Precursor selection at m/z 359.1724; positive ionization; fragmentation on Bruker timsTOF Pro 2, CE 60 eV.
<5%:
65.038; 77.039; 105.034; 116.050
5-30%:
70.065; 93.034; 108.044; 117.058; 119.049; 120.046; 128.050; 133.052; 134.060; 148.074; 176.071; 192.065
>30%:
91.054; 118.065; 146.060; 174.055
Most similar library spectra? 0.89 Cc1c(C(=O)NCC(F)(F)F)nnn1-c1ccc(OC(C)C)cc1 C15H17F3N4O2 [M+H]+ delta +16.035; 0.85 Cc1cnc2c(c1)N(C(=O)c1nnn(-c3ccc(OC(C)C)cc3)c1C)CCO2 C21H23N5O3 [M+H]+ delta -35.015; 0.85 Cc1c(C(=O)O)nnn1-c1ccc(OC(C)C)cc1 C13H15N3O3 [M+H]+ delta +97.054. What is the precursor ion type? [M+H]+. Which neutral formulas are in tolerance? C18H22N4O4 (+2.8 ppm), C14H27FO9 (+3.4 ppm), C14H26F3N2O3P (+5.1 ppm), C17H26O8 (+6.6 ppm); 65 CHNOPSFCl formulas within 10 ppm. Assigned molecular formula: C18H22N4O4. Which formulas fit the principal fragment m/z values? 133.052 C6H5N4+, 119.049 C8H7O+, 108.044 C6H6NO+, 93.034 C6H5O+, 91.054 C7H7+, 77.039 C6H5+, 70.065 C4H8N+, 65.038 C5H5+. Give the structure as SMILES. O(c1ccc(-n2nnc(C(=O)N3CCCC3C(=O)O)c2C)cc1)C(C)C. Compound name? 1-{5-methyl-1-[4-(propan-2-yloxy)phenyl]-1H-1,2,3-triazole-4-carbonyl}pyrrolidine-2-carboxylic acid.
